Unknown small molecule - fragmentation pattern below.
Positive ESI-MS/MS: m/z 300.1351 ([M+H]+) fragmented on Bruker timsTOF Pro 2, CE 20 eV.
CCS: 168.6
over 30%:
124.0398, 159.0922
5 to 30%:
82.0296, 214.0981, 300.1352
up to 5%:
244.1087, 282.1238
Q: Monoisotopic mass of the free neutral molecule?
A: 299.1270
Q: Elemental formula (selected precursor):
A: C16H18N3O3+
Q: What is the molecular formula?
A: C16H17N3O3
Q: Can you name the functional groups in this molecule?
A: amide; lactam; benzene ring
Q: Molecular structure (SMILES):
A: Cc1noc(C)c1C(=O)N1CC(C)C(=O)Nc2ccccc21
Q: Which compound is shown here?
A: 5-(3,5-dimethyl-1,2-oxazole-4-carbonyl)-3-methyl-2,3,4,5-tetrahydro-1H-1,5-benzodiazepin-2-one
